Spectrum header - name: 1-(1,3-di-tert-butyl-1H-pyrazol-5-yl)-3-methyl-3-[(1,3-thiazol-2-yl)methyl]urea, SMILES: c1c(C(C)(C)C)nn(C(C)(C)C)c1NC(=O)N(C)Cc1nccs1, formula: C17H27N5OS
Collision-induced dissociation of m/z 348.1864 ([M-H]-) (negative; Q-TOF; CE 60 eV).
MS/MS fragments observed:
+++, 30-100%: 148.0515 149.0591 164.0835 [C8H10N3O-]
++, 5-30%: 83.9919 [C3H2NS-] 138.1035 [C7H12N3-]
+, 0-5%: 92.0520
